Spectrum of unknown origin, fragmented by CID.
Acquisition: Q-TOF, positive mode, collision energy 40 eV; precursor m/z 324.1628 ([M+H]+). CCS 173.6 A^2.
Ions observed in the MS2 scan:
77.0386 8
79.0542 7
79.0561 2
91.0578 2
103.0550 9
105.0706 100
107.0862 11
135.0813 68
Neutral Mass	323.1555
Precursor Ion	C17H26NO3S+
Fragments	135.0813 C9H11O+; 107.0862 C8H11+; 105.0706 C8H9+
Diagnostic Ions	77.0386 = phenyl
Formula	C17H25NO3S
Rdbe	6
Groups	amide; methoxy; benzene ring
Smiles	COc1ccc(C)cc1CS(=O)C(C)C(=O)NC1CCCC1
